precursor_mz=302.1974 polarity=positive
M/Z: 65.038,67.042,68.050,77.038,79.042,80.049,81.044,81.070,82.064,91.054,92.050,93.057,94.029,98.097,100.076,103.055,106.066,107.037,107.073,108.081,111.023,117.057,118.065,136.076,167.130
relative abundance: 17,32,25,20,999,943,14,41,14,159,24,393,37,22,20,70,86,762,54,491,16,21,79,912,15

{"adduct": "[M+H]+", "neutral_mass": "301.1903", "candidate_formulas": "C16H23N5O (-0.5 ppm), C16H31NS2 (+1.1 ppm), C15H27NO5 (+4.0 ppm); 11 CHNOPSFCl formulas within 10 ppm", "formula": "C16H23N5O", "groups": "amide, piperidine", "smiles": "CCCc1[nH]ccc1C(=O)N1CCCC(Cn2ccnn2)C1", "instrument": "Bruker timsTOF Pro 2", "collision_energy": "60 eV", "ccs": "169.4"}
